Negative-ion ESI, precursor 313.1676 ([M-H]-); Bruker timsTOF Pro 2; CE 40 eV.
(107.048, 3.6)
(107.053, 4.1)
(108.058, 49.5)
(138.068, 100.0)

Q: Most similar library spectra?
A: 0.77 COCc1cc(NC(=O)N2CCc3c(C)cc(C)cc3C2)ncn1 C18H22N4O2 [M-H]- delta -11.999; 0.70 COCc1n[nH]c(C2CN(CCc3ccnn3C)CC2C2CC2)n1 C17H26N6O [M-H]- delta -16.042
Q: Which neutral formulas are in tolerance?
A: C17H22N4O2 (+1.9 ppm), C16H26O6 (+6.2 ppm), C12H28FN2O4P (-7.0 ppm), C10H27FN6S2 (+8.3 ppm); 28 CHNOPSFCl formulas within 10 ppm
Q: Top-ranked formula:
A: C17H22N4O2
Q: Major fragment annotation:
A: 138.068 C6H8N3O-; 108.058 C5H6N3-
Q: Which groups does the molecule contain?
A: methoxy; urea; benzene ring; pyrimidine
Q: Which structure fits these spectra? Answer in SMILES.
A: COCc1cc(NC(=O)NC(C)CCc2ccccc2)ncn1
Q: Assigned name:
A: 3-[6-(methoxymethyl)pyrimidin-4-yl]-1-(4-phenylbutan-2-yl)urea
